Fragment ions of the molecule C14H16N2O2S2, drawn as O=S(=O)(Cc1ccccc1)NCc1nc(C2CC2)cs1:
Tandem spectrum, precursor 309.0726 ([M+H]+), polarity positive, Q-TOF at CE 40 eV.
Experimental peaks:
1) 91.055(100%)
2) 97.011(5%)
3) 98.014(7%)
4) 111.027(2%)
5) 126.038(6%)
6) 138.038(10%)
